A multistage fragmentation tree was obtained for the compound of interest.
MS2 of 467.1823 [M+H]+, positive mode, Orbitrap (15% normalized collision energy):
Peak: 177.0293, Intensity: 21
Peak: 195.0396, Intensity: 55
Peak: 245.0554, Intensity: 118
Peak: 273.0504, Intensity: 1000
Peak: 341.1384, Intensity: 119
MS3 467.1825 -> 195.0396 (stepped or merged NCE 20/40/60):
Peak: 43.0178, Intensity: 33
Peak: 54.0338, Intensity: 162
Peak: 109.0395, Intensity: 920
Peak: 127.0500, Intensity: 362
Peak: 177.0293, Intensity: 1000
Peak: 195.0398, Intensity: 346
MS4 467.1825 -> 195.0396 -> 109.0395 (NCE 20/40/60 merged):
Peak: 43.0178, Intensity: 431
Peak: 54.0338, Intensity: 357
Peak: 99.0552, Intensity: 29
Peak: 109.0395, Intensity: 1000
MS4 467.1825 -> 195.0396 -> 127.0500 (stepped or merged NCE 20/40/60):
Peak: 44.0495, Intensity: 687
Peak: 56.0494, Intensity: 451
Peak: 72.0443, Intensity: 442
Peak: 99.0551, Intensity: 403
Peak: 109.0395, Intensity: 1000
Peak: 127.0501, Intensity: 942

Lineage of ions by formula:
C25H27N2O7+ -(C17H20O3)-> C8H7N2O4+ -(C3H2O3)-> C5H5N2O+
C25H27N2O7+ -(C17H20O3)-> C8H7N2O4+ -(C3O2)-> C5H7N2O2+
{"formula": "C25H26N2O7", "smiles": "COc1cc(C2C(C(=O)c3ccco3)=C(O)C(=O)N2c2cc(C)on2)ccc1OCCC(C)C"}
